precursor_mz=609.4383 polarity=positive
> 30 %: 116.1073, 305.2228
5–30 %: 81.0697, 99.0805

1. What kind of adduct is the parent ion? [2M+H]+
2. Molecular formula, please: C18H28N2O2
3. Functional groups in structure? urea, benzene ring
4. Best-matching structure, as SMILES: Cc1ccccc1C(C)(C)CNC(=O)NC1CCCOCC1
5. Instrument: Bruker timsTOF Pro 2
6. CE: 20/40/60 eV combined
7. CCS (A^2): 253.3
